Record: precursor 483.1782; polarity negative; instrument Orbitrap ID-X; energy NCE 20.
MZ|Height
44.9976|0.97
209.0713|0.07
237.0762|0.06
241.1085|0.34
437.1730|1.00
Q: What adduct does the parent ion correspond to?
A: [M+HCOO]-
Q: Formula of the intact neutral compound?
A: C25H22N6O2
Q: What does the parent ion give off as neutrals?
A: CH2O2 (formic acid from the adduct) to 437.1730
Q: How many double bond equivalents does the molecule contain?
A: 18
Q: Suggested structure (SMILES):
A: COc1ccccc1-n1nnc(C(=O)NCCc2c[nH]c3ccccc23)c1-c1ccccn1
